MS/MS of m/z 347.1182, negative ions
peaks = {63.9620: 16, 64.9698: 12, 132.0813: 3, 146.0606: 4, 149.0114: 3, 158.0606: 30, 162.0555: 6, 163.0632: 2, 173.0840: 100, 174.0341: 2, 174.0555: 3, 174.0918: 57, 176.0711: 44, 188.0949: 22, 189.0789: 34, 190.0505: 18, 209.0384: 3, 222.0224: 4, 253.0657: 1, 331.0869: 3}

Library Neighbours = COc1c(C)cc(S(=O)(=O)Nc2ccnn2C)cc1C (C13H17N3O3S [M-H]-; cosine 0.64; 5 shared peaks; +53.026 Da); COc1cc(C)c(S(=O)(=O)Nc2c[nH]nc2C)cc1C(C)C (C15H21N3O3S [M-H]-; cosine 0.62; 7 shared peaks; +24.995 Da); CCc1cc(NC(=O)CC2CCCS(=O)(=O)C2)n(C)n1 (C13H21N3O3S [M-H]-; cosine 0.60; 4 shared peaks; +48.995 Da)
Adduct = [M-H]-
Formula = C16H20N4O3S
Precursor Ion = C16H19N4O3S-
Smiles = n1c(CNS(=O)(=O)c2ccc3c(c2)C(C)(C)CC(=O)N3)ccn1C
Instrument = Orbitrap ID-X
Collision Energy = NCE 60%
